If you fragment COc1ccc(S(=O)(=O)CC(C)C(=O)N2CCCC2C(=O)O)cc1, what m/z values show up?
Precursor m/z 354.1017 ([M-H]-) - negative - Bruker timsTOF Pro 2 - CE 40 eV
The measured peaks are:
# m/z	Abundance
92.027	3
107.050	41
108.021	4
155.989	11
171.012	100
182.082	2
CCS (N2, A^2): 174.5
